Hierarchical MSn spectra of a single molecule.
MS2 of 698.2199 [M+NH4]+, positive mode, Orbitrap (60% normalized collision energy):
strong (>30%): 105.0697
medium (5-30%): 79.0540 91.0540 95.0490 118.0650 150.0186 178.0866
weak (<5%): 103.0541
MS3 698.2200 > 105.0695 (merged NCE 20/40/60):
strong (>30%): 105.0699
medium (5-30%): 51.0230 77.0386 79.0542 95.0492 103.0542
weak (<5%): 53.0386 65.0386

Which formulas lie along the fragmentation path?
C34H40N3O9S2+ -(C26H31N3O9S2)-> C8H9+
Question: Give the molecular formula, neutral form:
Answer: C34H36N2O9S2
Question: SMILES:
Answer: COC(=O)CN(c1ccc(CN(c2ccc(OCc3ccc(C)cc3)c(C(=O)OC)c2)S(=O)(=O)Cc2ccccc2)cc1)S(C)(=O)=O
Question: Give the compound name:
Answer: PTP1B-IN-2
